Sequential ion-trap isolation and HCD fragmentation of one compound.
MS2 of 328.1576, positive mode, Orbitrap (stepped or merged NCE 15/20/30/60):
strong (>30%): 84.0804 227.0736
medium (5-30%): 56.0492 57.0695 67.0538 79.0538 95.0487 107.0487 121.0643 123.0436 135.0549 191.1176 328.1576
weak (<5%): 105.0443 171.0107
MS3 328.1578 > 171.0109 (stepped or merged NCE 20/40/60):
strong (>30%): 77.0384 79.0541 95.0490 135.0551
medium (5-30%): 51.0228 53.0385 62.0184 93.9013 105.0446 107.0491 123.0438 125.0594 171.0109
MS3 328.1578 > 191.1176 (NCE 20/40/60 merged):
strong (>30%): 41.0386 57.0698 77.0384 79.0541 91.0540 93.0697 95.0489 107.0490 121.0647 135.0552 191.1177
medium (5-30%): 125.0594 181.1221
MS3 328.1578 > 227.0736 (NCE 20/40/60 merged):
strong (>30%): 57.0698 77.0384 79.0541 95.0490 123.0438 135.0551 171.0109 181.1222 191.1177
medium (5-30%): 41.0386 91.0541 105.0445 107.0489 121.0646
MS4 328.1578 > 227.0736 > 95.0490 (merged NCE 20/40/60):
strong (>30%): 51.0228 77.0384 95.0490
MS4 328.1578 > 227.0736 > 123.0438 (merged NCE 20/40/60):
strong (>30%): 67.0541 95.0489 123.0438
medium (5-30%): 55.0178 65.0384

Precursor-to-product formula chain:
C16H26NO4S+ -(C9H19NO)-> C7H7O3S+
C16H26NO4S+ -(C5H11NO)-> C11H15O3S+
Which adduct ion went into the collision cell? [M+H]+
Based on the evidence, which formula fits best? C16H25NO4S
Annotation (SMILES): CCCCOc1ccc(S(=O)(=O)NCC2CCCO2)cc1C
Which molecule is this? [(4-butoxy-3-methylphenyl)sulfonyl](oxolan-2-ylmethyl)amine
